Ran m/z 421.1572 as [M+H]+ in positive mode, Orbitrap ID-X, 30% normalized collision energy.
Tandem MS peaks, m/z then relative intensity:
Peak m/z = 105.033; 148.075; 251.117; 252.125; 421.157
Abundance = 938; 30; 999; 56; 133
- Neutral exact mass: 420.1508
- Molecular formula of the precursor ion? C24H25N2O3S+
- Annotated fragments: 252.125 C16H16N2O+, 251.117 C16H15N2O+, 105.033 C7H5O+
- Looking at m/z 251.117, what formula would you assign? C16H15N2O+
- The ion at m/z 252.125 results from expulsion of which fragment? C8H9O2S
- Can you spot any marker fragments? 105.033 = benzoyl
- Based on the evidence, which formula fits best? C24H24N2O3S
- RDBE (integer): 14
- Substructure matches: amide; aniline nitrogen; sulfonamide; benzene ring
- SMILES: Cc1ccc(C)c(S(=O)(=O)Nc2ccc3c(c2)CCCN3C(=O)c2ccccc2)c1
